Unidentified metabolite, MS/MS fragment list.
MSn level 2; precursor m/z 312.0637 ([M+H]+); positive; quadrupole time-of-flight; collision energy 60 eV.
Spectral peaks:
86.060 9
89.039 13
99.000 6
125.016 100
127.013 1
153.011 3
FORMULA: C14H14ClNO5
GROUPS: carboxylic acid; amide; benzene ring; morpholine; aryl chloride
SMILES: O=C(O)C1COCCN1C(=O)C1Cc2cc(Cl)ccc2O1
